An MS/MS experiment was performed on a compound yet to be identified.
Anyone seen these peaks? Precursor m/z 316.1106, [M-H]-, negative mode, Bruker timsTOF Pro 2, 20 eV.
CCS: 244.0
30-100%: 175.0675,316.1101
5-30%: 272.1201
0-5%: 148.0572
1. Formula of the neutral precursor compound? C16H16FN3O3
2. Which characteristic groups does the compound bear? carboxylic acid; amide; benzene ring; pyrazole; aryl fluoride
3. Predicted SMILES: C1CC1C(NC(=O)c1nn(-c2ccc(F)cc2)cc1C)C(=O)O
4. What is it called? 2-cyclopropyl-2-{[1-(4-fluorophenyl)-4-methyl-1H-pyrazol-3-yl]formamido}acetic acid
